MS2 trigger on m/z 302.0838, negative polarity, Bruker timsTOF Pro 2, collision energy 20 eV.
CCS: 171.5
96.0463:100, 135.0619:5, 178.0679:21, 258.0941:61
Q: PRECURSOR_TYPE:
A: [M-H]-
Q: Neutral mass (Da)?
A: 303.0907
Q: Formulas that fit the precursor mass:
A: C8H16ClF2N5O3 (+0.3 ppm), C9H14FN7O2S (-1.0 ppm), C16H14FNO4 (+1.3 ppm), C9H11F6N5 (-2.6 ppm), C17H15F2NS (+5.8 ppm); 52 CHNOPSFCl formulas within 10 ppm
Q: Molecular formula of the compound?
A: C16H14FNO4
Q: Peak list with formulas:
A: 258.0941 C15H13FNO2-; 178.0679 C10H9FNO-; 135.0619 C9H8F-
Q: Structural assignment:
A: O=C(O)c1ccc(CNC(=O)C2CCc3cc(F)ccc32)o1
